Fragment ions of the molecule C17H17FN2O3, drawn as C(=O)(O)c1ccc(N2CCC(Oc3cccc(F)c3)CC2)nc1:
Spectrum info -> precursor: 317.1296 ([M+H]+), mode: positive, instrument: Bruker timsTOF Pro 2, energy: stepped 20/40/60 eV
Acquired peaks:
major: 151.051 [C7H7N2O2+] 177.067 205.098 317.130 [C17H18FN2O3+]
moderate: 78.034 [C5H4N+] 122.024 [C6H4NO2+] 131.061 [C8H7N2+] 133.040 163.050 [C8H7N2O2+] 165.066 [C8H9N2O2+] 191.082 [C10H11N2O2+]
minor: 104.050 [C7H6N+] 105.045 [C6H5N2+] 117.045 [C7H5N2+] 119.061 [C7H7N2+] 124.040 [C6H6NO2+] 133.076 [C8H9N2+] 139.051 149.035 150.055 [C8H8NO2+]
